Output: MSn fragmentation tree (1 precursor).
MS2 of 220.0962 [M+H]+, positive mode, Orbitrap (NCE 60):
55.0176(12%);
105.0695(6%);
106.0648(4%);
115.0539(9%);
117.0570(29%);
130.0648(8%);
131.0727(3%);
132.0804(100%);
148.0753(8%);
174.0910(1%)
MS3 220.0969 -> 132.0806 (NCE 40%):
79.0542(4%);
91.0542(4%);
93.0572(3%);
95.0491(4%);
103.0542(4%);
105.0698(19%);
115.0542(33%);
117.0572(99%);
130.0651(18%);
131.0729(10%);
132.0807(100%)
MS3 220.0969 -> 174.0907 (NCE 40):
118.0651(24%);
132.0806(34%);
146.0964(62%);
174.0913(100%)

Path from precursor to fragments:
C12H14NO3+ -(C3H4O3)-> C9H10N+
C12H14NO3+ -(CH2O2)-> C11H12NO+
{"formula": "C12H13NO3", "smiles": "O=C(O)CCN1C(=O)CCc2ccccc21"}
